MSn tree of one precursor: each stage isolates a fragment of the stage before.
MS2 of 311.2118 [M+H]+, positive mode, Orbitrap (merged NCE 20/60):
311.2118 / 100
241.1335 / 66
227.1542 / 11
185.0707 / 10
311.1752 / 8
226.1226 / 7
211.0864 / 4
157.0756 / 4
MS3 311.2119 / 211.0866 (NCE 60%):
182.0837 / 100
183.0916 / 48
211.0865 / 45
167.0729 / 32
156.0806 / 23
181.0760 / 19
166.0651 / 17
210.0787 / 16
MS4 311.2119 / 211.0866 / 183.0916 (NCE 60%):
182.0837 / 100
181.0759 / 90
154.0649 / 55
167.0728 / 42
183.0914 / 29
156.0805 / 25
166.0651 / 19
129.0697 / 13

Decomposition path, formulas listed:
C20H27N2O+, minus C7H16 gives C13H11N2O+, minus CO gives C12H11N2+
Question: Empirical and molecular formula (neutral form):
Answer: C20H26N2O
Question: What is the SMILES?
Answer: CCCCCNc1c2c(nc3ccccc13)CC(C)(C)CC2=O
